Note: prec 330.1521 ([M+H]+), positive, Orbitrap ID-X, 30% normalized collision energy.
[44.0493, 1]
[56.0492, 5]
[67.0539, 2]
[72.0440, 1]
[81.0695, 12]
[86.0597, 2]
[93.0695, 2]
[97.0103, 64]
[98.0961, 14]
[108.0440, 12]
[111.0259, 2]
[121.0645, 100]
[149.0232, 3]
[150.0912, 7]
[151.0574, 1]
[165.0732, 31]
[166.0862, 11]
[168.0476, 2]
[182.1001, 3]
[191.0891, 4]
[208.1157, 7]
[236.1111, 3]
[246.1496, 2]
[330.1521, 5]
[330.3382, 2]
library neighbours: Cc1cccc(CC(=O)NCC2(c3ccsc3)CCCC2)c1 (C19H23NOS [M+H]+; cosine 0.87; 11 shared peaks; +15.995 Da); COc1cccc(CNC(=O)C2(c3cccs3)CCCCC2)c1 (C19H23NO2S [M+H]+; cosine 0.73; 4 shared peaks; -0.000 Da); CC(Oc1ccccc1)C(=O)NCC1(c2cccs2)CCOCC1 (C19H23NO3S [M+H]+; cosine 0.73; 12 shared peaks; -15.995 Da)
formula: C19H23NO2S
rdbe: 9
groups: amide; benzene ring; thiophene
smiles: CC(Oc1ccccc1)C(=O)NCC1(c2ccsc2)CCCC1
